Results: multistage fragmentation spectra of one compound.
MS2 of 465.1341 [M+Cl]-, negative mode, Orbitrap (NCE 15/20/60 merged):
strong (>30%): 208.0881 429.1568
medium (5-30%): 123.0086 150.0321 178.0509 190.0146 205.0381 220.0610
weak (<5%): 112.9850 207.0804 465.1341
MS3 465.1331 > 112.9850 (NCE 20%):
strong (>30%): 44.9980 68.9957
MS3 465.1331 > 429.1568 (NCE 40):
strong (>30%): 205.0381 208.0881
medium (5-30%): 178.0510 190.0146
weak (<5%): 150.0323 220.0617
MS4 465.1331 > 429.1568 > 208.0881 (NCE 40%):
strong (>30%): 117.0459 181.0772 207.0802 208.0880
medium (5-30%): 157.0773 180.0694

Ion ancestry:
C24H22ClN4O4- -(ClH)-> C24H21N4O4- -(C11H11NO4)-> C13H10N3-
{"formula": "C24H22N4O4", "smiles": "COc1ccc(C(=O)NCC(=O)Nc2ccc(-n3cnc4ccccc43)cc2)cc1OC"}
